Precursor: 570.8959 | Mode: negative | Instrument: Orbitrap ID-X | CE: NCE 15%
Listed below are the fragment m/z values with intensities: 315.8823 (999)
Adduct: [M-H]-
Formula: C16H8Br2F6N6O
Class: Tetrazoles
Smiles: O=C(Nc1cc(C(F)(F)F)cc(C(F)(F)F)c1)Nc1c(Br)cc(Br)cc1-c1nn[nH]n1
